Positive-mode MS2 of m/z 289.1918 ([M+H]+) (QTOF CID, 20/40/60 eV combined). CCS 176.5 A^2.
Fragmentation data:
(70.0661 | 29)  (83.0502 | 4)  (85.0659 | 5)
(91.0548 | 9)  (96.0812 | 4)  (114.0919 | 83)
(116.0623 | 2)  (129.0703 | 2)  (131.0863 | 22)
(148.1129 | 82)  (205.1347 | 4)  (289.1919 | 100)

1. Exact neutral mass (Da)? 288.1838
2. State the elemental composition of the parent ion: C17H25N2O2+
3. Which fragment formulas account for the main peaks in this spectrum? 148.1129 C10H14N+; 114.0919 C6H12NO+; 70.0661 C4H8N+
4. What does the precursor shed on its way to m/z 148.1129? C7H11NO2
5. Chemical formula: C17H24N2O2
6. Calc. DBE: 7
7. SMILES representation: CC1c2ccccc2CCN1C(=O)CNCC1CCCO1
